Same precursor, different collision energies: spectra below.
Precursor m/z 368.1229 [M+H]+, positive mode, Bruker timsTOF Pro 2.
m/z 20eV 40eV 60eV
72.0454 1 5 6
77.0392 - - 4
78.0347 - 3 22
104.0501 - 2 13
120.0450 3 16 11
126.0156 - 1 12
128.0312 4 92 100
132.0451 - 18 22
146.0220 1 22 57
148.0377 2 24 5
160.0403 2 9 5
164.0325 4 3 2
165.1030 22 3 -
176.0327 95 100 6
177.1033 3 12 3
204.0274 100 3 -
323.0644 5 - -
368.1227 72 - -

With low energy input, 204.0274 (C8H5F3NO2+) is the prominent product ion; with high energy input, 128.0312 (C6H4F2N+) is.
{"formula": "C17H16F3N3O3", "smiles": "CN(C)C(=O)c1ccc(NC(=O)COc2cccc(C(F)(F)F)n2)cc1", "name": "N,N-dimethyl-4-(2-{[6-(trifluoromethyl)pyridin-2-yl]oxy}acetamido)benzamide"}
